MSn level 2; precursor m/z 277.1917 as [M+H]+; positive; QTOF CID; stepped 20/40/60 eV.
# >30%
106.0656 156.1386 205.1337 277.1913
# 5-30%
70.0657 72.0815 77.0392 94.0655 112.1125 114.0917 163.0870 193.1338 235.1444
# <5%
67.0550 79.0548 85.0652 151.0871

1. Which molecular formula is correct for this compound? C16H24N2O2
2. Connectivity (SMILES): CC(C)N(CC(=O)Nc1ccccc1)C1CCOCC1
3. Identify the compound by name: 2-[(oxan-4-yl)(propan-2-yl)amino]-N-phenylacetamide
